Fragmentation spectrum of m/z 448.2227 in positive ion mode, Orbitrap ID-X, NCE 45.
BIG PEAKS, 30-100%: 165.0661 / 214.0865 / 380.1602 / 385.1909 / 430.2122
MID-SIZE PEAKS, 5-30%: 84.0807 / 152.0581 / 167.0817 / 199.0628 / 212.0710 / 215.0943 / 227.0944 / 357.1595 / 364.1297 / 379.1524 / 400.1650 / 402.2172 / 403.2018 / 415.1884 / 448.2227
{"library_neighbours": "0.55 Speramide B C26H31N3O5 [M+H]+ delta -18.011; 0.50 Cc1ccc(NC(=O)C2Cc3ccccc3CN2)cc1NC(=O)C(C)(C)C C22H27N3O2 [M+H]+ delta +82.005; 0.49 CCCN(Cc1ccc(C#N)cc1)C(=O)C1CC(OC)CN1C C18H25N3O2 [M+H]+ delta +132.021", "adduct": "[M+H]+", "neutral_mass": "447.2158", "formula": "C26H29N3O4", "fragments": "430.2122 C26H28N3O3+, 385.1909 C25H25N2O2+, 380.1602 C21H22N3O4+, 227.0944 C14H13NO2+, 215.0943 C13H13NO2+, 214.0865 C13H12NO2+, 212.0710 C13H10NO2+, 165.0661 C8H9N2O2+", "neutral_losses": "H2O (water) to 430.2122", "groups": "lactam, alcohol, benzene ring, piperazine, pyrrolidine", "smiles": "CC1(C)C=Cc2c(ccc3c2N=C2C3(O)CC34NC(=O)C5(CCCN5C3=O)CC4C2(C)C)O1", "name": "Taichunamide H", "reported_from": "Aspergillus versicolor"}
